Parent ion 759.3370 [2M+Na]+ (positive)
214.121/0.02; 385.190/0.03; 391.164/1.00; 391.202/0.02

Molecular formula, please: C21H24N2O4
Which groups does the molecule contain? urea, benzene ring, piperidine
2D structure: O=C(NCc1cccc2c1OCO2)N1CCC(COc2ccccc2)CC1
MS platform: Bruker timsTOF Pro 2
CE: 60 eV
Collision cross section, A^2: 264.6
